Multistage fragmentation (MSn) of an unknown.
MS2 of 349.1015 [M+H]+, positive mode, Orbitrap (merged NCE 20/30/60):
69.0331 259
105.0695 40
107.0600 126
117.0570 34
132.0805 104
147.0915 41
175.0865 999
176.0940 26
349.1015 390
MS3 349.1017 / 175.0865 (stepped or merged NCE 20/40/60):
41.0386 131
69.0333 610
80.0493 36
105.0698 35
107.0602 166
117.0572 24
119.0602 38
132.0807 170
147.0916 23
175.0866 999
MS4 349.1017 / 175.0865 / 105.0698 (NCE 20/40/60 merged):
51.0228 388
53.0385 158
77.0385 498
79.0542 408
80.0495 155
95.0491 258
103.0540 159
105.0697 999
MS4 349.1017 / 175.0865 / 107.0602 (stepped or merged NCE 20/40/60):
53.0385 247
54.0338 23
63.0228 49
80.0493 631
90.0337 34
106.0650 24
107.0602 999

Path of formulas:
C17H18FN2O3S+, minus C7H7FO2S gives C10H11N2O+, minus C4H4O gives C6H7N2+
What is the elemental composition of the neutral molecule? C17H17FN2O3S
Top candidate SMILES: Cc1cc(S(=O)(=O)Nc2ccc(N3CCCC3=O)cc2)ccc1F
